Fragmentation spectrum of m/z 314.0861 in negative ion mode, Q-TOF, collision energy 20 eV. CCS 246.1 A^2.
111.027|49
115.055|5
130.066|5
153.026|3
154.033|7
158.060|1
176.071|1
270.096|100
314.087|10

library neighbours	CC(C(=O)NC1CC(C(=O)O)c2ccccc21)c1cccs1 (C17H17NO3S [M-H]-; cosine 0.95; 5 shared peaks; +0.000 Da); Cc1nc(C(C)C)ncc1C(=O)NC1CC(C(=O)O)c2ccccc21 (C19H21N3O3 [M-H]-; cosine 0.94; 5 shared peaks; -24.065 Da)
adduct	[M-H]-
formula	C17H17NO3S
fragments	270.096 C16H16NOS-, 154.033 C7H8NOS-, 111.027 C6H7S-
groups	carboxylic acid; amide; benzene ring; thiophene
smiles	Cc1ccc(CC(=O)NC2CC(C(=O)O)c3ccccc32)s1
